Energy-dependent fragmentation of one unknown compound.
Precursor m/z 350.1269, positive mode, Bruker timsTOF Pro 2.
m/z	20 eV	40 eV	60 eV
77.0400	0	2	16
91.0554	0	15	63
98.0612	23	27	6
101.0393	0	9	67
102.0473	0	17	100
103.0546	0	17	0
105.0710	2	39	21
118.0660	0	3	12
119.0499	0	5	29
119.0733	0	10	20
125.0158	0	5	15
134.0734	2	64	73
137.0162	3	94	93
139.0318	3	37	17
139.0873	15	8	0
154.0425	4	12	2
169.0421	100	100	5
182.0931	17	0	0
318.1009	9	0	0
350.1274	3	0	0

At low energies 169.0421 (C9H10ClO+) dominates the spectrum; 102.0473 (C8H6+) does so at high energies.
- How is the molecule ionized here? [M+H]+
- Peak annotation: 182.0931 C8H12N3O2+; 169.0421 C9H10ClO+; 154.0425 C8H9ClN+; 139.0873 C7H11N2O+; 139.0318 C8H8Cl+; 137.0162 C8H6Cl+; 125.0158 C7H6Cl+; 119.0733 C8H9N+
- Predicted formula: C17H20ClN3O3
- Canonical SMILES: COCC(NC(=O)Nc1c(C)noc1C1CC1)c1ccc(Cl)cc1
